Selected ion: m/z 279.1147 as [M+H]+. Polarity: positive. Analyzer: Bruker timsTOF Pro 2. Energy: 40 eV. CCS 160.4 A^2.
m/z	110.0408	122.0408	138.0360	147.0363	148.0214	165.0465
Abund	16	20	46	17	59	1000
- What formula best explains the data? C14H15FN2O3
- Structure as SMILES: O=c1c2ccc(F)cc2ncn1CC1(O)CCCOC1
- Name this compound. 7-fluoro-3-[(3-hydroxyoxan-3-yl)methyl]-3,4-dihydroquinazolin-4-one
